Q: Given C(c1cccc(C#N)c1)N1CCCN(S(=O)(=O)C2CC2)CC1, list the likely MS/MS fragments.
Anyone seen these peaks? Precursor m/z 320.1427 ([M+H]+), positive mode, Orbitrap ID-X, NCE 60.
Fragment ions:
m/z (Th)  rel_int  assignment
116.0492  1.00  C8H6N+
98.0835  0.17  C5H10N2+
173.1074  0.10  C11H13N2+
70.0648  0.07  C4H8N+
44.0493  0.07  C2H6N+
89.0382  0.06  C7H5+
145.0758  0.06  C9H9N2+
58.0648  0.04  C3H8N+
171.0917  0.03  C11H11N2+
56.0492  0.03  C3H6N+
157.0759  0.03  C10H9N2+
71.0726  0.03  C4H9N+
159.0915  0.03  C10H11N2+
99.0914  0.02  C5H11N2+
82.0648  0.02  C5H8N+
